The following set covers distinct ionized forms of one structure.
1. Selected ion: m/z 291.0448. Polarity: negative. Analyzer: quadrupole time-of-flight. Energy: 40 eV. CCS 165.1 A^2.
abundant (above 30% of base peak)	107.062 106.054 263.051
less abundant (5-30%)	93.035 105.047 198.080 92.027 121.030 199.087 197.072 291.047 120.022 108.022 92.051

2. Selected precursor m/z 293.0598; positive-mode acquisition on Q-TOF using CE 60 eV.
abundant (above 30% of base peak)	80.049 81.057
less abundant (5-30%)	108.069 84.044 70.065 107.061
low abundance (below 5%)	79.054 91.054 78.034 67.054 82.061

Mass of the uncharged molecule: 292.0521 from 291.0448 as [M-H]-; 292.0525 from 293.0598 as [M+H]+.
formula	C13H12N2O4S
fragments	from the [M+H]+ precursor, 108.069 C6H8N2+, 107.061 C6H7N2+, 80.049 C5H6N+
name	N-(5-methylpyridin-3-yl)-1,3-dioxaindane-5-sulfonamide
smiles	Cc1cncc(NS(=O)(=O)c2ccc3c(c2)OCO3)c1
